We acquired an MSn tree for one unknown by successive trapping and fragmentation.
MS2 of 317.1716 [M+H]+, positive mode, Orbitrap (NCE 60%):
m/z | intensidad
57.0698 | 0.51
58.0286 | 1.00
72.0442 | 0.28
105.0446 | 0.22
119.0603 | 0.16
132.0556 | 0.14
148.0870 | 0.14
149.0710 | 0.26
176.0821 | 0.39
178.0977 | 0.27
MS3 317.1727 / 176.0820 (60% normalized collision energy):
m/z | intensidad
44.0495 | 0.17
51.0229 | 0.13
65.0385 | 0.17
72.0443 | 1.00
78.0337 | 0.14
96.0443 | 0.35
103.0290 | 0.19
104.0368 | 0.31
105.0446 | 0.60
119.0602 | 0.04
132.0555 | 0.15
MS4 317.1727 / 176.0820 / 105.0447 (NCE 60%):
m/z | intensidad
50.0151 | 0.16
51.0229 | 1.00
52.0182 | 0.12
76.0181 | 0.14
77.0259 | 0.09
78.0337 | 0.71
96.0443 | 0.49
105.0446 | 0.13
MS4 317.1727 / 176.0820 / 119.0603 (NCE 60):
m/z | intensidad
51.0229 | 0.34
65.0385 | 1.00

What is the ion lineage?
C15H21N6O2+, minus C6H11N3O gives C9H10N3O+, minus C3H5NO gives C6H5N2+
C15H21N6O2+, minus C6H11N3O gives C9H10N3O+, minus C2H3NO gives C7H7N2+
Based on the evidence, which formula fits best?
C15H20N6O2
SMILES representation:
O=C(Nc1cc(C(=O)N(C)C)ccn1)c1cn(C(C)(C)C)nn1
